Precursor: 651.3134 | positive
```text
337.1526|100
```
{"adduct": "[2M+Na]+", "formula": "C18H22N2O3", "instrument": "Bruker timsTOF Pro 2", "collision_energy": "stepped 20/40/60 eV", "ccs": "237.7"}
